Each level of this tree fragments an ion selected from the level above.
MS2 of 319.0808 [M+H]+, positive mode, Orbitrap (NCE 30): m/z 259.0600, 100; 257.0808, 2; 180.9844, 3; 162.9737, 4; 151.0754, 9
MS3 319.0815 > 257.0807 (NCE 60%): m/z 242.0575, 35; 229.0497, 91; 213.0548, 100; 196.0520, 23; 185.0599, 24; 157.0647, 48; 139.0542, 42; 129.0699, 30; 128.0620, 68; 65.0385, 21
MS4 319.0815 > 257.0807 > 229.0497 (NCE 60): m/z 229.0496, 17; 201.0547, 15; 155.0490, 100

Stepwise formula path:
C16H15O7+ -(CH2O3)-> C15H13O4+ -(C2H4)-> C13H9O4+
From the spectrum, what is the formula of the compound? C16H14O7. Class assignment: Benzopyrans / 1-benzopyrans. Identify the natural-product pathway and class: Polyketides; Xanthones; Methyl xanthones. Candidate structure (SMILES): COC(=O)C1c2c(oc3cc(CO)cc(O)c3c2=O)C=CC1O. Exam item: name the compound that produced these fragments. AGI-B4. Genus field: Aspergillus.
